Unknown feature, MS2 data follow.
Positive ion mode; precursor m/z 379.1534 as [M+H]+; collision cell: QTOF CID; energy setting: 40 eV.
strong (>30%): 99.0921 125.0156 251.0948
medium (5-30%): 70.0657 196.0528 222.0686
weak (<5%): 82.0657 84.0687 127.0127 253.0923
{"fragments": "251.0948 C13H16ClN2O+, 125.0156 C7H6Cl+, 99.0921 C5H11N2+", "formula": "C18H23ClN4O3", "groups": "amide; methoxy; tertiary amine; benzene ring; piperazine; aryl chloride", "smiles": "COC(C)c1noc(CN2CCN(C(=O)Cc3ccccc3Cl)CC2)n1"}
